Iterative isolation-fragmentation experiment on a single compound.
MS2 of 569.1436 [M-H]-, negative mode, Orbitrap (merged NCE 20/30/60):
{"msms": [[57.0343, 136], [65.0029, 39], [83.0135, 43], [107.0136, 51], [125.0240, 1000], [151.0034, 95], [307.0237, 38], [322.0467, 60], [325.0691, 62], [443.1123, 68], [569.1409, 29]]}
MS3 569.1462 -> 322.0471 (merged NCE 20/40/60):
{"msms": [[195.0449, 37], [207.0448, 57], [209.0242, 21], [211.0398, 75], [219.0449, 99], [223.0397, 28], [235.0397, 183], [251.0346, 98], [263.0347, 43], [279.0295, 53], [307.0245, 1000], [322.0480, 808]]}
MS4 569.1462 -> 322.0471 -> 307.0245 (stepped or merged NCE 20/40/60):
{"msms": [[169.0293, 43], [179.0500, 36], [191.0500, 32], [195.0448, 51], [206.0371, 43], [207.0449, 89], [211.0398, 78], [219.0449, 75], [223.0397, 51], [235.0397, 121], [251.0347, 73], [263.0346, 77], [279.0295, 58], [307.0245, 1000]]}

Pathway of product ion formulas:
C32H25O10- -(C14H15O4)-> C18H10O6- -(CH3)-> C17H7O6-
- What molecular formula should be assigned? C32H26O10
- Biosynthesis-based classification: Shikimates and Phenylpropanoids; Flavonoids
- What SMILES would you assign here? COc1ccc(C2Oc3cc(O)cc(O)c3C(=O)C2C2C(=O)c3c(O)cc(O)cc3OC2c2ccc(OC)cc2)cc1
- Known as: (-)-CHAMAEJASMENIN B
